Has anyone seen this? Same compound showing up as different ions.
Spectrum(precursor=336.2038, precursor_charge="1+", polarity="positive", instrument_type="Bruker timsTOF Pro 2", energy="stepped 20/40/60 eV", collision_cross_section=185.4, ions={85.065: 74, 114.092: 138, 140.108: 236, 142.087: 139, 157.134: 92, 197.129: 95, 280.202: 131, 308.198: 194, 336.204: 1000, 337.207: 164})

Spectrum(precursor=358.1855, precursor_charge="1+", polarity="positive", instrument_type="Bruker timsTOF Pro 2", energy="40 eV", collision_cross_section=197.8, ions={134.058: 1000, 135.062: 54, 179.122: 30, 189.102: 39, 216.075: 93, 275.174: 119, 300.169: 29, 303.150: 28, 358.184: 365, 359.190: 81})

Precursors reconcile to 335.1965 from 336.2038 as [M+H]+; 335.1963 from 358.1855 as [M+Na]+.
Elemental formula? C16H25N5O3
What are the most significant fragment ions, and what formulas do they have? from the [M+H]+ precursor, 157.134 C8H17N2O+, 140.108 C8H14NO+, 114.092 C6H12NO+, 85.065 C5H9O+
Resolved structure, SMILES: O=C1NCC(CC)(CC)C1NC(=O)c1cn(C2CCOCC2)nn1
